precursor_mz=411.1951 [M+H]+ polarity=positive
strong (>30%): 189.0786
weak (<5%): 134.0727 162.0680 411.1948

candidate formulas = C21H23FN6O2 (+2.9 ppm), C12H29ClF2N6O5 (+5.4 ppm), C18H24F6N4 (-6.6 ppm), C12H27ClN10O4 (-6.6 ppm), C22H32FO2PS (+8.2 ppm); 117 CHNOPSFCl formulas within 10 ppm
formula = C21H23FN6O2
precursor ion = C21H24FN6O2+
rdbe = 13
groups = amide; benzene ring; piperidine; pyrazole; aryl fluoride
smiles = n1(C)nc(C)c(C(=O)N2CCC(NC(=O)c3ccc(F)cc3)CC2)c1-n1cccn1
name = N-(1-{2',5'-dimethyl-2'H-[1,3'-bipyrazole]-4'-carbonyl}piperidin-4-yl)-4-fluorobenzamide
instrument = Bruker timsTOF Pro 2
collision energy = 20/40/60 eV combined
ccs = 199.4
